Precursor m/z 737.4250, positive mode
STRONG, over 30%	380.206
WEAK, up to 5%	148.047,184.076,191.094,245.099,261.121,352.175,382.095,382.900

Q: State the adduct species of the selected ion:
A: [2M+Na]+
Q: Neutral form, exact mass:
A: 357.2165
Q: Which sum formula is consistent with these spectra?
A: C19H27N5O2
Q: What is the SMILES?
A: CN(Cc1nnc2n1CCOC2)CC1(O)CCN(Cc2ccccc2)C1
Q: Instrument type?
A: Bruker timsTOF Pro 2
Q: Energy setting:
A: 60 eV
Q: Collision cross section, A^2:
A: 259.8
